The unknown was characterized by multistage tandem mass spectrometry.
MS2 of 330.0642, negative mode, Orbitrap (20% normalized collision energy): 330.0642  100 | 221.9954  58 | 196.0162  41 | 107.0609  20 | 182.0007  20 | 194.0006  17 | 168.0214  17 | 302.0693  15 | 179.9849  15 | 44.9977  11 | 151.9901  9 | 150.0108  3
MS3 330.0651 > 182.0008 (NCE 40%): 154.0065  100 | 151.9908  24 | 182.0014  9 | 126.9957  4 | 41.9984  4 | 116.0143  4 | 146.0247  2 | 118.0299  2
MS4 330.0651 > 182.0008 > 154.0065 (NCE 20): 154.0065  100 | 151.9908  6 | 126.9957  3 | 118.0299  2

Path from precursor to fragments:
C16H13ClN3O3- -(C8H8N2O)-> C8H5ClNO2- -(CO)-> C7H5ClNO-
Q: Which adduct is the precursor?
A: [M-H]-
Q: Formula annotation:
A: C16H14ClN3O3
Q: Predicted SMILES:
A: Cc1ccncc1NC(=O)CN1C(=O)COc2ccc(Cl)cc21
Q: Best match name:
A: 2-(6-chloro-3-oxo-2,3-dihydro-4H-1,4-benzoxazin-4-yl)-N-(4-methylpyridin-3-yl)acetamide
